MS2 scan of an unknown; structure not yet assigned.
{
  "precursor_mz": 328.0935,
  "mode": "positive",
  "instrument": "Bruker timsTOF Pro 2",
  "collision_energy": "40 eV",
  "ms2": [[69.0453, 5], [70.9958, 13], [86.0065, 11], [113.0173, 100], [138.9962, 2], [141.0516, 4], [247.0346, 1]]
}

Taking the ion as [M+H]+, the neutral mass is 328.0935 - 1.0073 = 327.0862 Da.
Taking C14H15F2N3O2S from the 68 candidates at 10 ppm (+2.8 ppm error, RDBE 8).
Fragment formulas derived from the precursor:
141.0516 C8H7F2+, loss of C6H9N3O2S
113.0173 C4H5N2S+, loss of C10H11F2NO2
69.0453 C3H5N2+, loss of C11H11F2NO2S
These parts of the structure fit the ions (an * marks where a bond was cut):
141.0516 *CCc1ccc(F)c(F)c1
113.0173 *Cc1csc(N*)n1
Solution: 1-[2-(3,4-difluorophenyl)ethyl]-3-[4-(methoxymethyl)-1,3-thiazol-2-yl]urea (C14H15F2N3O2S), SMILES COCc1csc(NC(=O)NCCc2ccc(F)c(F)c2)n1.
